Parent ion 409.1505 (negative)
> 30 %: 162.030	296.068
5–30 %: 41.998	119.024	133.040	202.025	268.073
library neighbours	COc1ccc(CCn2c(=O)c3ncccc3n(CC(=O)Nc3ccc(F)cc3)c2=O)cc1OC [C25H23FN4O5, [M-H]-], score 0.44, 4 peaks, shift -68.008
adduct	[M-H]-
formula	C21H22N4O5
precursor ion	C21H21N4O5-
fragments	202.025 C9H4N3O3-, 162.030 C7H4N3O2-, 41.998 CNO-
diagnostic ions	41.998 = cyanate
smiles	CC(C)(C)NC(=O)Cn1c(=O)n(Cc2ccc3c(c2)OCO3)c(=O)c2ncccc21
instrument	Orbitrap ID-X
collision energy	60% (normalized)
